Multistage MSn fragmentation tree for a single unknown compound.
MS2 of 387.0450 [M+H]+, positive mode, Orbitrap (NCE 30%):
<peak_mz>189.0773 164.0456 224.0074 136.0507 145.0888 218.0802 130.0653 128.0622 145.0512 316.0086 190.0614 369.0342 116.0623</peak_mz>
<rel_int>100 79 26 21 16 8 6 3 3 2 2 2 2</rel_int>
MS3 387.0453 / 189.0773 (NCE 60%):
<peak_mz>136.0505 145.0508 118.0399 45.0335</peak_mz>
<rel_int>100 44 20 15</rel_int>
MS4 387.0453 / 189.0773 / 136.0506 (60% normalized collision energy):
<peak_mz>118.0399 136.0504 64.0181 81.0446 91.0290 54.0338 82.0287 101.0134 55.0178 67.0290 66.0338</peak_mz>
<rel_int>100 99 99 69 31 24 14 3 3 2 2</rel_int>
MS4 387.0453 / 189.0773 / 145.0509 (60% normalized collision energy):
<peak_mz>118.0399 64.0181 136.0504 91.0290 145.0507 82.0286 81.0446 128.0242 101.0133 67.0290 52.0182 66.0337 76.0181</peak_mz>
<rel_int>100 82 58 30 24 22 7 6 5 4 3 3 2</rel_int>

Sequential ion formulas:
C17H16BrN4O2+, minus C8H7BrO gives C9H9N4O+, minus C3H3N gives C6H6N3O+
C17H16BrN4O2+, minus C8H7BrO gives C9H9N4O+, minus C2H4O gives C7H5N4+
1. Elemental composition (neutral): C17H15BrN4O2
2. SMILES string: O=C(c1ccc2[nH]cnc2n1)N1CCOC(c2ccc(Br)cc2)C1
3. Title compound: 2-(4-bromophenyl)-4-{3H-imidazo[4,5-b]pyridine-5-carbonyl}morpholine
